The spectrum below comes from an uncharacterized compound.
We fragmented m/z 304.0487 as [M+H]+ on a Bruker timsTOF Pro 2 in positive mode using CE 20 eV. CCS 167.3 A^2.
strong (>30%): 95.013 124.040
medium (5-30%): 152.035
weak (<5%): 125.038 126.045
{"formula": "C14H10ClN3O3", "smiles": "O=C(NCc1nc(-c2ccc(Cl)cc2)no1)c1ccco1"}
